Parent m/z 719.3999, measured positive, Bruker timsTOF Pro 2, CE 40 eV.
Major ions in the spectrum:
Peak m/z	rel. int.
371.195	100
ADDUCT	[2M+Na]+
FORMULA	C19H28N2O4
PRECURSOR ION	C38H56N4NaO8+
FRAGMENTS	371.195 C19H28N2NaO4+
